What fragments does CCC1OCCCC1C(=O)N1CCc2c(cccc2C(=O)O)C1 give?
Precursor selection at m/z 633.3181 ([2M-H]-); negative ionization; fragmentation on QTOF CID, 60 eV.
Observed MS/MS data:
272.166 100, 316.155 33, 132.082 11, 242.155 5, 130.066 2
Collision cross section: 244.7
